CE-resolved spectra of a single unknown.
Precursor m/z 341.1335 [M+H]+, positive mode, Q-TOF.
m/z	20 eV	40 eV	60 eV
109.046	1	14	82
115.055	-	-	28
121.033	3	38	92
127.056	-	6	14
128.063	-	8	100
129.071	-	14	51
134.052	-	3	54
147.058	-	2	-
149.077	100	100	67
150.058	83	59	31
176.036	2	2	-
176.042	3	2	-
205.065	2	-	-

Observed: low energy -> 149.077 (C10H10F+) base peak; high energy -> 128.063 (C10H8+) base peak.
{"fragments": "150.058 C5H12NO2S+; 149.077 C10H10F+; 134.052 C9H7F+; 128.063 C10H8+; 121.033 C4H9O2S+; 109.046 C7H6F+", "formula": "C16H21FN2O3S", "smiles": "O=C(NCc1ccc(C2CC2)cc1F)N1CCCS(=O)(=O)CC1"}
